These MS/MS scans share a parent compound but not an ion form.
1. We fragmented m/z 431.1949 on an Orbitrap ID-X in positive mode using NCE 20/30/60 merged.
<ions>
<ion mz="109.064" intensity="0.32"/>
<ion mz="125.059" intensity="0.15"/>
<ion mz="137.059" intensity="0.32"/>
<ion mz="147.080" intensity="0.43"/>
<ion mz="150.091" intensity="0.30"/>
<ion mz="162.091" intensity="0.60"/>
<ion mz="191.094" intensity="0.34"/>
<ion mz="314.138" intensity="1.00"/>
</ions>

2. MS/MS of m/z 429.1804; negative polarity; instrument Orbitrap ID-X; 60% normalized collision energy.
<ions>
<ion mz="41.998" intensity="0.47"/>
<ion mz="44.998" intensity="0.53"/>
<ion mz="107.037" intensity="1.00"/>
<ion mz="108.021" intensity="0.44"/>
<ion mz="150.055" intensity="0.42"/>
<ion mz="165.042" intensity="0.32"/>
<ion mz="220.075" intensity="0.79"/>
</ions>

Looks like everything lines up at 430.1876 from 431.1949 as [M+H]+; 430.1877 from 429.1804 as [M-H]- neutral.
- Which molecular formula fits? C26H26N2O4
- Interpreted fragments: from the [M-H]- precursor, 220.075 C15H10NO-; 165.042 C8H7NO3-; 150.055 C8H8NO2-; 108.021 C6H4O2-; 41.998 CNO-
- Structure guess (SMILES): COc1ccc(OCC(=O)NCC(c2ccc(OC)cc2)c2c[nH]c3ccccc23)cc1
